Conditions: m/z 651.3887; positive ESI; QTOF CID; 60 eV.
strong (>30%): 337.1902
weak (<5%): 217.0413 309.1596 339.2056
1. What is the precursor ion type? [2M+Na]+
2. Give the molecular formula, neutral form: C19H26N2O2
3. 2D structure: Cc1cc(C(=O)N2CCCC(C)C2)ccc1NC(=O)C1CCC1
